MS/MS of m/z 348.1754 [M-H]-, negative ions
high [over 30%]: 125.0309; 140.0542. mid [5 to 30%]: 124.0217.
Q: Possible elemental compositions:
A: C18H27N3O2S (+0.8 ppm), C13H28ClN7S (+3.2 ppm), C11H27F3N5O2P (-7.9 ppm); 38 CHNOPSFCl formulas within 10 ppm
Q: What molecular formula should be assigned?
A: C18H27N3O2S
Q: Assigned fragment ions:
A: 140.0542 C7H10NS-, 125.0309 C6H7NS-, 124.0217 C6H6NS-
Q: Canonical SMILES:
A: CC(C)(C)c1csc(CNC(=O)C2CCCN(C(=O)C3CC3)C2)n1
Q: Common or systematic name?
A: N-[(4-tert-butyl-1,3-thiazol-2-yl)methyl]-1-cyclopropanecarbonylpiperidine-3-carboxamide
Q: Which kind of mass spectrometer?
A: Bruker timsTOF Pro 2
Q: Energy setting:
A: 60 eV
Q: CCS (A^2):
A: 197.7
